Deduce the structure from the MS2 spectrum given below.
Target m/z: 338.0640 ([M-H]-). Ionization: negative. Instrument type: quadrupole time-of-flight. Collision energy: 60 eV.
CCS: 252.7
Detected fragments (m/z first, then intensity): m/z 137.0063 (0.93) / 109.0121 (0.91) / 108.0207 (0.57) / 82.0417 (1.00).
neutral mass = 339.0711
precursor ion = C14H16N3O3S2-
formula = C14H17N3O3S2
groups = amide; sulfone; thiophene; pyrazole
smiles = Cc1ccc(CC(=O)Nc2ccnn2C2CCS(=O)(=O)C2)s1
name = N-[1-(1,1-dioxo-1lambda6-thiolan-3-yl)-1H-pyrazol-5-yl]-2-(5-methylthiophen-2-yl)acetamide
